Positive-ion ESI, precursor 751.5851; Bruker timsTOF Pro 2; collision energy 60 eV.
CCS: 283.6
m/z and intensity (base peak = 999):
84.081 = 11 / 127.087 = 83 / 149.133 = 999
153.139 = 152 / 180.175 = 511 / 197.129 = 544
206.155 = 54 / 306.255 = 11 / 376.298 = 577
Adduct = [2M+H]+
Neutral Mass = 375.2886
Formula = C22H37N3O2
Precursor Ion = C44H75N6O4+
Smiles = CC(C)C(=O)N1CCC(NC(=O)N(C)CC23CC4CC(CC(C4)C2)C3)CC1
